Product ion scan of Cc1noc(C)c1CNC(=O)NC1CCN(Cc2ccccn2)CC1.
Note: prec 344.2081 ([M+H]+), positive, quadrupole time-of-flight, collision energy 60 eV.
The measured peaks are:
m_z <- c(68.0497, 80.0505, 82.0670, 83.0741, 92.0507, 93.0581, 96.0450, 96.0825, 106.0666, 117.0592, 118.0665, 121.0778, 130.0636, 132.0831, 139.0868, 144.0824, 146.0969, 173.1086)
rel_int <- c(170, 286, 75, 54, 999, 308, 69, 64, 90, 107, 59, 294, 59, 41, 413, 204, 91, 37)
ann <- c("C4H6N+", "C5H6N+", "C5H8N+", "C5H9N+", "C6H6N+", "C6H7N+", "C5H6NO+", "C6H10N+", "C7H8N+", "C8H7N+", "C8H8N+", "C7H9N2+", NA, "C9H10N+", "C7H11N2O+", "C10H10N+", "C10H12N+", "C11H13N2+")
